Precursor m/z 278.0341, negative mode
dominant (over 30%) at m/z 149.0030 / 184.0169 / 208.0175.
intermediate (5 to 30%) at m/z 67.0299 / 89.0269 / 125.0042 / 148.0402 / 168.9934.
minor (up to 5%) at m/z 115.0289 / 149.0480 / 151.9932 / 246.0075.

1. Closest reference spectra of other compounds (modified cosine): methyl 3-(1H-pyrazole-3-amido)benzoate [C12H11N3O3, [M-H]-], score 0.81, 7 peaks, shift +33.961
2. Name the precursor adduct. [M-H]-
3. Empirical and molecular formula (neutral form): C12H10ClN3O3
4. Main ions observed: 184.0169 C8H7ClNO2-; 148.0402 C8H6NO2-; 89.0269 C6H3N-; 67.0299 C3H3N2-
5. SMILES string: COC(=O)c1cc(Cl)cc(NC(=O)c2cc[nH]n2)c1
6. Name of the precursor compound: methyl 3-chloro-5-(1H-pyrazole-3-amido)benzoate
7. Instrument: Bruker timsTOF Pro 2
8. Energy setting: 40 eV
9. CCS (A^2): 161.7
